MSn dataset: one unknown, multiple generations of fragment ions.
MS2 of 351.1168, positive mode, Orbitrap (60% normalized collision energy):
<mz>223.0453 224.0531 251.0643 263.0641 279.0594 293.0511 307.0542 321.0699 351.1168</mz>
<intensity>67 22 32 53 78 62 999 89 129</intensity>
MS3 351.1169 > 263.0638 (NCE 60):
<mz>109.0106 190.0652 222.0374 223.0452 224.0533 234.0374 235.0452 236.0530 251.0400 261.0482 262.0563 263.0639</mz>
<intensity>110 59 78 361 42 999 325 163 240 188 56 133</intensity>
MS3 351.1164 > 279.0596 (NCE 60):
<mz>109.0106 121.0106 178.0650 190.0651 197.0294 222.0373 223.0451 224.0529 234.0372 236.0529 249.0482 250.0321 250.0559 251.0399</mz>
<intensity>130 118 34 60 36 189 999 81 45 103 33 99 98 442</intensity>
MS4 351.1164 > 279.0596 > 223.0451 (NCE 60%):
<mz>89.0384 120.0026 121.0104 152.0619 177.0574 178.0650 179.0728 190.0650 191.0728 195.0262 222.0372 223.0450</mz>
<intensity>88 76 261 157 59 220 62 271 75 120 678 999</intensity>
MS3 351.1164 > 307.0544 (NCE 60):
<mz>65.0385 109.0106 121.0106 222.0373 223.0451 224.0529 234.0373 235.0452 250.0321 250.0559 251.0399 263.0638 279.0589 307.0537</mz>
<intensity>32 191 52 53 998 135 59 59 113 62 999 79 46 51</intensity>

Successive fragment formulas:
C20H19N2O2S+ -(C4H8O2)-> C16H11N2S+
C20H19N2O2S+ -(C4H8O)-> C16H11N2OS+
C20H19N2O2S+ -(C3H8)-> C17H11N2O2S+
Which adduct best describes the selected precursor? [M+H]+. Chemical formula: C20H18N2O2S. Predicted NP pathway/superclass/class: Shikimates and Phenylpropanoids; Coumarins. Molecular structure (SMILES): CCN(CC)c1ccc2cc(-c3nc4ccccc4s3)c(=O)oc2c1. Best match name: Coumarin 6.
